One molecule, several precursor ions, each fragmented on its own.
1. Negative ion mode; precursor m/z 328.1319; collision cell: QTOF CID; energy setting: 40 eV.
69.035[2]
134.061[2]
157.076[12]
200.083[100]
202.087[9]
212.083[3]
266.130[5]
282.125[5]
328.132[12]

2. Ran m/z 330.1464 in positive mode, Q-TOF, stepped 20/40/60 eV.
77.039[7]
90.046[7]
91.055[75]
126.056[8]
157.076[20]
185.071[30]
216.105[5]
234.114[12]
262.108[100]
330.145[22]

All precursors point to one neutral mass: 329.1392 from 328.1319 as [M-H]-, 329.1391 from 330.1464 as [M+H]+.
FORMULA: C17H19N3O4
FRAGMENTS: from the [M+H]+ precursor, 262.108 C14H16NO4+; 234.114 C13H16NO3+; 185.071 C11H9N2O+; 157.076 C10H9N2+; 91.055 C7H7+
SMILES: O=C(c1ccc(Cn2cccn2)cc1)N1CCC(O)(C(=O)O)CC1
